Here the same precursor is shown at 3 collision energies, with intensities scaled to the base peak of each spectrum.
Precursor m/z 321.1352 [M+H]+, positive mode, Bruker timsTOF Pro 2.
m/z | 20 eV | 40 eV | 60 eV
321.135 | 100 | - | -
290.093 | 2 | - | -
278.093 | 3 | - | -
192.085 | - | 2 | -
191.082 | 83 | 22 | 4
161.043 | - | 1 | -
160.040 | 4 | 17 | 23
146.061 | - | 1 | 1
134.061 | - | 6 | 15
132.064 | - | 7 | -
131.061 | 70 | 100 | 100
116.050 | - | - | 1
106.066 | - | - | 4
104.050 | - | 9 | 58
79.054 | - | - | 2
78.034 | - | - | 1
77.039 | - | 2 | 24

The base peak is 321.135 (C18H17N4O2+) when the collision energy is low and 131.061 (C8H7N2+) when it is high.
Q: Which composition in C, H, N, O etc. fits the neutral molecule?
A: C18H16N4O2
Q: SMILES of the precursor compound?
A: Cc1ccc2oc(C(=O)N(C)Cc3nc4ccccc4[nH]3)cc2n1
